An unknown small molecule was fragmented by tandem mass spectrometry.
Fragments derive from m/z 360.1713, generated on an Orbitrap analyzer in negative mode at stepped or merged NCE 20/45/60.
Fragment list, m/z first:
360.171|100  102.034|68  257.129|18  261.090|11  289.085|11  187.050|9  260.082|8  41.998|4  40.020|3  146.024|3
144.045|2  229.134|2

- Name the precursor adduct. [M-H]-
- Composition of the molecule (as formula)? C22H23N3O2
- Which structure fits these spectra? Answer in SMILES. CC(C)CCN1C(=O)CCc2cc(NC(=O)c3ccc(C#N)cc3)ccc21
